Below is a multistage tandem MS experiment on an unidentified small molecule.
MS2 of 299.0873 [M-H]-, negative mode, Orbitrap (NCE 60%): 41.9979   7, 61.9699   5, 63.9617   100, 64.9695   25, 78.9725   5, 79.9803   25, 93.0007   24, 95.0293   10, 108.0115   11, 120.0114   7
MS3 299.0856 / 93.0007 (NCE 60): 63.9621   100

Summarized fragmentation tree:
C13H16FN2O3S-, minus C11H11FN2O gives C2H5O2S-
Q: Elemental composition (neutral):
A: C13H17FN2O3S
Q: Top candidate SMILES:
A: N1(C(=O)c2ccc(F)cc2)CCC(NS(=O)(=O)CC)C1
Q: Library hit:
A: N-[1-(4-FLUOROBENZOYL)PYRROLIDIN-3-YL]ETHANE-1-SULFONAMIDE
